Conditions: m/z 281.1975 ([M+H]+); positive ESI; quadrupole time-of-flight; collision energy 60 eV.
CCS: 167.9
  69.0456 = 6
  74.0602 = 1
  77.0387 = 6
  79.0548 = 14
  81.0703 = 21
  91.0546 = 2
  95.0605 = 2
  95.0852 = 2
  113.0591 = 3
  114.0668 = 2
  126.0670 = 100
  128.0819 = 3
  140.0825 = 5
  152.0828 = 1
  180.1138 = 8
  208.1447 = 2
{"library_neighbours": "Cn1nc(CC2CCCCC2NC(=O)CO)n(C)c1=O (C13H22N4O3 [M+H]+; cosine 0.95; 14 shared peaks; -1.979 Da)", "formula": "C14H24N4O2", "fragments": "180.1138 C9H14N3O+; 126.0670 C5H8N3O+; 81.0703 C6H9+; 79.0548 C6H7+; 77.0387 C6H5+", "smiles": "CCC(=O)NC1CCCCC1Cc1nn(C)c(=O)n1C"}
